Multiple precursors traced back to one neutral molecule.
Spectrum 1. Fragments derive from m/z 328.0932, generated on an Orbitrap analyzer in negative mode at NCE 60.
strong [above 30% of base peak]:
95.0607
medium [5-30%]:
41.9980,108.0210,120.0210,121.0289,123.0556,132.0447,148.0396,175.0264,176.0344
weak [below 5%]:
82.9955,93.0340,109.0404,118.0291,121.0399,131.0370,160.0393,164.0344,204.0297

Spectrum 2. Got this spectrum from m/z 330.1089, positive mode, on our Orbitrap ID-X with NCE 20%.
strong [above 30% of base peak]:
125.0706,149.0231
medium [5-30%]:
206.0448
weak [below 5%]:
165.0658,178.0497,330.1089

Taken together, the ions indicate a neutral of 329.1005 from 328.0932 as [M-H]-, 329.1016 from 330.1089 as [M+H]+.
1. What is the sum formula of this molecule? C16H15N3O5
2. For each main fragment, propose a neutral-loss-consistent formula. from the [M-H]- precursor, 175.0264 C9H5NO3-, 132.0447 C8H6NO-, 123.0556 C6H7N2O-, 95.0607 C5H7N2-, 41.9980 CNO-
3. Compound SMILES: CC(=NNC(=O)CNC(=O)c1ccc2c(c1)OCO2)c1ccco1
